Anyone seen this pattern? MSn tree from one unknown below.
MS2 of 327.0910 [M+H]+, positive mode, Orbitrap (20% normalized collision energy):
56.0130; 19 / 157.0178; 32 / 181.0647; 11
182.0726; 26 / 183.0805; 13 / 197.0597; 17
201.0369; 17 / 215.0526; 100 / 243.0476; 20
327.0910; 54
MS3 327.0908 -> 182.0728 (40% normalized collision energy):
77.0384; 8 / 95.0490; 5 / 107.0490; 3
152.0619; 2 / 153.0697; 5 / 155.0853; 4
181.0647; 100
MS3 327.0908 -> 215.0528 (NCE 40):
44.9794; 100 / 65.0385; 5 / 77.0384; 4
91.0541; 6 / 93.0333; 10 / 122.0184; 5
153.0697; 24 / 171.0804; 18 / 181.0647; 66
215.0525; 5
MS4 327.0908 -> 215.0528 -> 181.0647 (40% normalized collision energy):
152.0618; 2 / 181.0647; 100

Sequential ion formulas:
C16H15N4O2S+ -(C3H5N4OS)-> C13H10O+
C16H15N4O2S+ -(C3H4N4O)-> C13H11OS+ -(H2S)-> C13H9O+
{"formula": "C16H14N4O2S", "name": "2-[(1-methyl-1H-tetraazol-5-yl)sulfanyl]-1-(4-phenoxyphenyl)ethanone", "smiles": "Cn1nnnc1SCC(=O)c1ccc(Oc2ccccc2)cc1"}
